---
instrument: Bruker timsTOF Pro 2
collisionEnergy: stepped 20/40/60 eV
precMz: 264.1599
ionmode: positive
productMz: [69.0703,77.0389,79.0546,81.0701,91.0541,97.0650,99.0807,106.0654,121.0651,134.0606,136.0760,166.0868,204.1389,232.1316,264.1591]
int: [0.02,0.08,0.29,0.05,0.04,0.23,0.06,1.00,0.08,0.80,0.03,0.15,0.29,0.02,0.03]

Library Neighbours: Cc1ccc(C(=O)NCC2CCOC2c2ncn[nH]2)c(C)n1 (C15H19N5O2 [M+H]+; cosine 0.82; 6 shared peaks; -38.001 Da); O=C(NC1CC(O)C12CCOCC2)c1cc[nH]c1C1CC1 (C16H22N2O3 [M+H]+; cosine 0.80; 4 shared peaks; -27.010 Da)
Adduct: [M+H]+
Candidate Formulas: C15H21NO3 (+1.8 ppm), C12H22FNO4 (-2.5 ppm), C13H23F2NS (+2.6 ppm), C9H22N5O2P (+5.7 ppm); 8 CHNOPSFCl formulas within 10 ppm
Formula: C15H21NO3
Groups: amide, methoxy, benzene ring
Smiles: CC1(NC(=O)C(OC)c2ccccc2)CCOCC1
